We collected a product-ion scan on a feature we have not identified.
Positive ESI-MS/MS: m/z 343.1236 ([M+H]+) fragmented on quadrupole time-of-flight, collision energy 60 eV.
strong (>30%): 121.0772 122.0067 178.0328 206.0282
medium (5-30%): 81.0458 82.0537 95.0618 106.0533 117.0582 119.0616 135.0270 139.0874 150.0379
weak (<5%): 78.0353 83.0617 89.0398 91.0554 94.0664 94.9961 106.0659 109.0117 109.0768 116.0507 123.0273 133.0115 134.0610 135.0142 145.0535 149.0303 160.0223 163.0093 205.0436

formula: C17H18N4O2S
groups: amide, lactam, thioether, benzene ring, imidazole
smiles: CC1Sc2ccc(C(=O)NC3CCc4nccn4C3)cc2NC1=O
